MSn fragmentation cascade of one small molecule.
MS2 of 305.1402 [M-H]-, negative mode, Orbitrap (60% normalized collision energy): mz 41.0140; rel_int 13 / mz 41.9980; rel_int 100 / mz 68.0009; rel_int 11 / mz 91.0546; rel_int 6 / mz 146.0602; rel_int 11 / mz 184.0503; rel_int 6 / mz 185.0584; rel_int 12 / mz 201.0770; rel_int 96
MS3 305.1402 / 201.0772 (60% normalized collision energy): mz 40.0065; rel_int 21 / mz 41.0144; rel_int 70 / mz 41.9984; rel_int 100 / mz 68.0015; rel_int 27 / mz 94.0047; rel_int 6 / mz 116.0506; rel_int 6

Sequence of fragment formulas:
C18H17N4O-, minus C8H8 gives C10H9N4O-
Which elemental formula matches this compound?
C18H18N4O
Record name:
6-benzyl-3-(phenethylamino)-1,2,4-triazin-5(4H)-one
What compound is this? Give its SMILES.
O=c1nc(NCCc2ccccc2)[nH]nc1Cc1ccccc1
